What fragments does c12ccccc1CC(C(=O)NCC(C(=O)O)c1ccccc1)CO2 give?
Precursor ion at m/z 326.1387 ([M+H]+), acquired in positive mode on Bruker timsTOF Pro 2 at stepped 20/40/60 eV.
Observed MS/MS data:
Big peaks, above 30% of base peak: 103.055 [C8H7+] / 105.070 [C8H9+] / 120.081 [C8H10N+] / 133.065 [C9H9O+] / 148.076 [C9H10NO+] / 280.134 [C18H18NO2+] / 308.129 [C19H18NO3+]
Mid-size peaks, 5-30%: 77.039 [C6H5+] / 79.055 [C6H7+] / 131.050 [C9H7O+] / 161.060 [C10H9O2+] / 166.087 [C9H12NO2+] / 190.087 [C11H12NO2+] / 326.139 [C19H20NO4+]
Small peaks, below 5%: 91.055 [C7H7+] / 115.055 [C9H7+]
Collision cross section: 170.4
